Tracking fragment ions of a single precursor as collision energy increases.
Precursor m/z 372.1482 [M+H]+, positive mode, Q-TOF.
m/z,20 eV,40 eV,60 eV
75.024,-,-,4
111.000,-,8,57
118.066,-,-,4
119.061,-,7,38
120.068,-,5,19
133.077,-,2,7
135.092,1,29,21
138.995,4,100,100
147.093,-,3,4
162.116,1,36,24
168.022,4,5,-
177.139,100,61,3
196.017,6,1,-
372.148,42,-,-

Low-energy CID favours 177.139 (C11H17N2+), whereas high-energy CID favours 138.995 (C7H4ClO+).
Q: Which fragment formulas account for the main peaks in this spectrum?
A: 177.139 C11H17N2+; 162.116 C10H14N2+; 138.995 C7H4ClO+; 135.092 C8H11N2+; 120.068 C7H8N2+; 119.061 C7H7N2+; 111.000 C6H4Cl+
Q: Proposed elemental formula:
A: C20H22ClN3O2
Q: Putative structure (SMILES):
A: CC1CN(C)c2ccccc2N(C(=O)CNC(=O)c2cccc(Cl)c2)C1
